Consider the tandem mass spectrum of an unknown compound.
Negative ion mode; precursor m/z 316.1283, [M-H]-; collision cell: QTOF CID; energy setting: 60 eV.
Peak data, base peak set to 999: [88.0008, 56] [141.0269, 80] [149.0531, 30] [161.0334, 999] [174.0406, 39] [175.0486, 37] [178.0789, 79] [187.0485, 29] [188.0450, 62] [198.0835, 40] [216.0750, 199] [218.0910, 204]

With [M-H]- as the ion type, we get M = 316.1283 + 1.0073 = 317.1356.
Taking C14H18F3N3O2 from the 40 candidates at 10 ppm (+1.5 ppm error, RDBE 6).
Reading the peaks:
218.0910 C9H11F3N3-, loss of C5H6O2
216.0750 C9H9F3N3-, loss of C5H8O2
198.0835 C9H10F2N3-, loss of C5H7FO2
188.0450 C7H5F3N3-, loss of C7H12O2
178.0789 C9H9FN3-, loss of C5H8F2O2
175.0486 C7H6F3N2-, loss of C7H11NO2
174.0406 C7H5F3N2-, loss of C7H12NO2
161.0334 C6H4F3N2-, loss of C8H13NO2
141.0269 C6H3F2N2-, loss of C8H14FNO2
Solution: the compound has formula C14H18F3N3O2 and SMILES O=C(OCC1CC1)N1CCC(c2ncc(C(F)(F)F)[nH]2)CC1.
